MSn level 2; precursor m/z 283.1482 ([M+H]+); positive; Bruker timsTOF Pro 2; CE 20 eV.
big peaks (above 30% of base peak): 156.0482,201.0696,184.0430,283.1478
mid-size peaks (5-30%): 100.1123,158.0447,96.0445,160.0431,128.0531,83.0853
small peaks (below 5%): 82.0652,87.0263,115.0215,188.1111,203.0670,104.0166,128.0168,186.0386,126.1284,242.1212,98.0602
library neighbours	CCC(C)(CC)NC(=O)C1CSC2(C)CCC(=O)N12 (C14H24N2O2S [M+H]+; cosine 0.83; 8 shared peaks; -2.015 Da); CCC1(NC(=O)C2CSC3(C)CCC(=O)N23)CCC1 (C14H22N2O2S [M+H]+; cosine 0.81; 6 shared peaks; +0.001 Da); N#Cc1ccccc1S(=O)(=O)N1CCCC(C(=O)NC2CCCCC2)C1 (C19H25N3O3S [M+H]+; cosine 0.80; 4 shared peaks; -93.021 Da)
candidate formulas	C14H22N2O2S (+2.6 ppm), C12H27O3PS (-3.3 ppm), C11H20F2N2O4 (+6.4 ppm), C16H20F2O2 (-7.8 ppm); 21 CHNOPSFCl formulas within 10 ppm
formula	C14H22N2O2S
fragments	201.0696 C8H13N2O2S+, 184.0430 C8H10NO2S+, 156.0482 C7H10NOS+
smiles	Cc1cc(CSC(C)C(=O)NC2CCCCC2)on1
